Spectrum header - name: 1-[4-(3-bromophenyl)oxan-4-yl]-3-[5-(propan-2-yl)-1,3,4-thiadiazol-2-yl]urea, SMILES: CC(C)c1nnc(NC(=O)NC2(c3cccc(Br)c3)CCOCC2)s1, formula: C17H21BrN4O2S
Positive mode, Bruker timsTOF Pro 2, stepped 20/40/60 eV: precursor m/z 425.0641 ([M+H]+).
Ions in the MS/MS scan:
minor (below 5%): 75.0022; 102.0380; 127.0331 [C5H7N2S+]; 129.0707 [C10H9+]; 168.9652 [C7H6Br+]
intermediate (5-30%): 129.0364; 130.0780 [C10H10+]; 170.0394 [C6H8N3OS+]; 239.0071 [C11H12BrO+]
dominant (above 30% of base peak): 144.0599 [C5H10N3S+]; 187.0655 [C6H11N4OS+]; 425.0649 [C17H22BrN4O2S+]
Ion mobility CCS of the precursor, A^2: 194.8
